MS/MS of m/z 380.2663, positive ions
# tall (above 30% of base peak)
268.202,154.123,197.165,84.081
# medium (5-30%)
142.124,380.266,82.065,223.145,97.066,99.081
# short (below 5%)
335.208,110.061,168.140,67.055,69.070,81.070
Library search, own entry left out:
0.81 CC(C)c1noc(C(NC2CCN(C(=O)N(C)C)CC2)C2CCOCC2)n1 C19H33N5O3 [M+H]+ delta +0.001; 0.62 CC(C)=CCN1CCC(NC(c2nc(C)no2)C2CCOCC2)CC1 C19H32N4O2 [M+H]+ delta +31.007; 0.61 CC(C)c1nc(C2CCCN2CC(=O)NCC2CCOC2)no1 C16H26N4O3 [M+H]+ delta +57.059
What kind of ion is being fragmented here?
[M+H]+
Neutral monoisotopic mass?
379.2583
Which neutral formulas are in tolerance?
C19H33N5O3 (+1.8 ppm), C13H34N9O2P (+4.5 ppm), C16H35ClFN7 (-9.6 ppm); 18 CHNOPSFCl formulas within 10 ppm
Deduce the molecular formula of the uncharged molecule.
C19H33N5O3
Peak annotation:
268.202 C14H26N3O2+, 223.145 C12H19N2O2+, 197.165 C11H21N2O+, 154.123 C9H16NO+, 142.124 C8H16NO+, 97.066 C6H9O+, 84.081 C5H10N+, 82.065 C5H8N+
List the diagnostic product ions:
84.081 = tetrahydropyridinium (piperidine type)
Structural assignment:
CCNC(=O)N1CCC(NC(c2nc(C(C)C)no2)C2CCOCC2)CC1
Which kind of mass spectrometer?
Bruker timsTOF Pro 2
Energy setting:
20/40/60 eV combined
CCS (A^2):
193.2
